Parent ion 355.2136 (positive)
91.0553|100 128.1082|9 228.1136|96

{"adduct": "[M+H]+", "formula": "C20H26N4O2", "diagnostic_ions": "91.0553 = benzyl/tropylium", "groups": "alcohol; urea; benzene ring; piperidine; pyrrolidine; imidazole", "smiles": "O=C(NCCc1nccn1Cc1ccccc1)N1C2CCC1CC(O)C2", "instrument": "Bruker timsTOF Pro 2", "collision_energy": "40 eV", "ccs": "192.0"}
